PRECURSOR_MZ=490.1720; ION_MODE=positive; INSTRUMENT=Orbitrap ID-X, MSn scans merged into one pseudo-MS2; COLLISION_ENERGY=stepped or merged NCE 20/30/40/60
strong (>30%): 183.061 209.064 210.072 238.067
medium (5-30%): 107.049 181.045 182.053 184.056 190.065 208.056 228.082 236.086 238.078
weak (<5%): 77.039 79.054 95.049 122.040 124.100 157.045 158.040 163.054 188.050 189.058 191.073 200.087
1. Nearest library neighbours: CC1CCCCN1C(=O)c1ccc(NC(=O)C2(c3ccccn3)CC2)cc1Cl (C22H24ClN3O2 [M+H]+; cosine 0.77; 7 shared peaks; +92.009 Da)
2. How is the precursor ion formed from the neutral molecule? [M+H]+
3. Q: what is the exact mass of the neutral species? 489.1635
4. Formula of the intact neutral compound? C26H24FN5O2S
5. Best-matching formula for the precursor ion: C26H25FN5O2S+
6. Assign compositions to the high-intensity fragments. 238.067 C15H9FNO+, 236.086 C11H14N3OS+, 210.072 C14H9FN+, 208.056 C14H7FN+, 190.065 C14H8N+
7. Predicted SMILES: c1(-n2ccc3cc(C(=O)N4CC(N5CCN(C(=O)c6nccs6)CC5)C4)ccc32)ccc(F)cc1
